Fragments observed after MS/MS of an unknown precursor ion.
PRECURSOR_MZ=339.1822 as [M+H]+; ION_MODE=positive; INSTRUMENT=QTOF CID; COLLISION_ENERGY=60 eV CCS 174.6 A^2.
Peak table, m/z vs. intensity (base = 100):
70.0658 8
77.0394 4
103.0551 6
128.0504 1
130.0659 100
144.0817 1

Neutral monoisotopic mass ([M+H]+): 339.1822 - 1.0073 = 338.1749 Da
Of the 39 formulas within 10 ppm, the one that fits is C19H22N4O2 (+1.9 ppm, RDBE 11).
Identify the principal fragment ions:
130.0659 C9H8N+, loss of C10H15N3O2; indolylmethyl (quinolinium)
77.0394 C6H5+, loss of C13H18N4O2; phenyl
70.0658 C4H8N+, loss of C15H15N3O2; pyrrolinium (proline/pyrrolidine immonium)
Identified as 1-[2-(5-ethyl-1,2,4-oxadiazol-3-yl)pyrrolidin-1-yl]-3-(1H-indol-3-yl)propan-1-one (C19H22N4O2); SMILES: CCc1nc(C2CCCN2C(=O)CCc2c[nH]c3ccccc23)no1
